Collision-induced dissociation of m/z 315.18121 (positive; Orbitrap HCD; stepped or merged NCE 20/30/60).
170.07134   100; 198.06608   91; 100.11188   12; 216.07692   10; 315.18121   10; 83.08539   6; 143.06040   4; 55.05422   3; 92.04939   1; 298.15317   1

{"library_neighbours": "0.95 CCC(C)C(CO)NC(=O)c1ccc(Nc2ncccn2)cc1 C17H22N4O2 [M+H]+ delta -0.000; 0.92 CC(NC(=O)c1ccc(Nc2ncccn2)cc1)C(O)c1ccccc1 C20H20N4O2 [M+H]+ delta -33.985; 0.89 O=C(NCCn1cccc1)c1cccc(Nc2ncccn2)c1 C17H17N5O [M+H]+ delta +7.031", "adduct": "[M+H]+", "formula": "C17H22N4O2", "groups": "amide, alcohol, aniline nitrogen, benzene ring, pyrimidine", "smiles": "CCC(C)C(CO)NC(=O)c1cccc(Nc2ncccn2)c1"}
